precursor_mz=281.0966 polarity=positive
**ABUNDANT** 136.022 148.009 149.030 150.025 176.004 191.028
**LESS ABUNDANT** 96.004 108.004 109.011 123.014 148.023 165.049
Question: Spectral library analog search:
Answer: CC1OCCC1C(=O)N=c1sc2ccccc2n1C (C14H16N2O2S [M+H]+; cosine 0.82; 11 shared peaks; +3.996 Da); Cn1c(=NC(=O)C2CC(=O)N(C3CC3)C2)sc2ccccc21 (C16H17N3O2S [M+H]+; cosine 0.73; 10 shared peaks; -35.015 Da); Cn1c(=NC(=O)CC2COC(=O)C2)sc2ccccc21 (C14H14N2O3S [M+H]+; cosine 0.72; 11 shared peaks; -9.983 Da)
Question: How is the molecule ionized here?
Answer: [M+H]+
Question: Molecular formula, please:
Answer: C13H16N2O3S
Question: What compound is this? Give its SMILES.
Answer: Cn1c(=NC(=O)C(O)C(C)(C)O)sc2ccccc21
Question: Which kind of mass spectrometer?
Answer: Bruker timsTOF Pro 2
Question: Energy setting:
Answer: 60 eV
